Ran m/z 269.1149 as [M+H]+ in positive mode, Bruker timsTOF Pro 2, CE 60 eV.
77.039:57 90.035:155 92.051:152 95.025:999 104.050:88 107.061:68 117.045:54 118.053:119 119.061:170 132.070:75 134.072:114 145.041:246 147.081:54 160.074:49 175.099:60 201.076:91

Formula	C13H12N6O
Diagnostic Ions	77.039 = phenyl
Smiles	Cn1cnc(-c2ccc(NC(=O)c3cc[nH]n3)cc2)n1
